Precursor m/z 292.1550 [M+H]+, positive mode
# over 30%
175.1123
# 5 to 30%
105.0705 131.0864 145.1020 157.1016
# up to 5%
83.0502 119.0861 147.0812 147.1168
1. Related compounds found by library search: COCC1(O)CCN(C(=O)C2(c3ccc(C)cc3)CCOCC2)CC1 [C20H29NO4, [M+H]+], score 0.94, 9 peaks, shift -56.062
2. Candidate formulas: C9H21N7O2S (-0.1 ppm), C9H18F5N5 (-1.8 ppm), C16H21NO4 (+2.3 ppm), C16H22ClN3 (-8.6 ppm); 17 CHNOPSFCl formulas within 10 ppm
3. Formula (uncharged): C16H21NO4
4. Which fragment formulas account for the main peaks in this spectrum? 175.1123 C12H15O+; 157.1016 C12H13+; 145.1020 C11H13+; 131.0864 C10H11+; 105.0705 C8H9+
5. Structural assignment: Cc1ccc(C2(C(=O)N(C)CC(=O)O)CCOCC2)cc1
6. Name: 2-{N-methyl-1-[4-(4-methylphenyl)oxan-4-yl]formamido}acetic acid
7. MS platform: Bruker timsTOF Pro 2
8. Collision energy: 20 eV
9. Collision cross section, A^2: 162.8
